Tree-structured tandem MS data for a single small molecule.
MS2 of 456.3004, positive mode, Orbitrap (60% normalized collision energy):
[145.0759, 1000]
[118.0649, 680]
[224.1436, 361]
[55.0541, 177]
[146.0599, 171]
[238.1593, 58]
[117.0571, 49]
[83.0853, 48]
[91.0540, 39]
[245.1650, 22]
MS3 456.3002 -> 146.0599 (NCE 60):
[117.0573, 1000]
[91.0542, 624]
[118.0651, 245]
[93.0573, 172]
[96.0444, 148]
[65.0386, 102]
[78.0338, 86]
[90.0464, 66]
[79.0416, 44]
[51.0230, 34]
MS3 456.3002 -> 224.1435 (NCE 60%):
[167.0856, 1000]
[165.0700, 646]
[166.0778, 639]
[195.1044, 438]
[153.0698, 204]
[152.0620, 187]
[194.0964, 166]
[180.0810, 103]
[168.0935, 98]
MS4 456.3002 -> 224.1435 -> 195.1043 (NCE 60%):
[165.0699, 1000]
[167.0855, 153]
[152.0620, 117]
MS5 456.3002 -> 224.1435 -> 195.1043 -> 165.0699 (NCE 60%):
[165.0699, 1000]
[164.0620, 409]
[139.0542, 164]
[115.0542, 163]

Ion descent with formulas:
C30H38N3O+ -(C21H30N2)-> C9H8NO+
C30H38N3O+ -(C14H20N2O)-> C16H18N+ -(C2H5)-> C14H13N+ -(CH4N)-> C13H9+
ADDUCT: [M+H]+
FORMULA: C30H37N3O
SMILES: NC(CN(C(=O)C1CC1c1ccccn1)c1ccc(-c2ccc(CCC)cc2)cc1)C(C)CC
NAME: (1R,2R)-2-PCCA
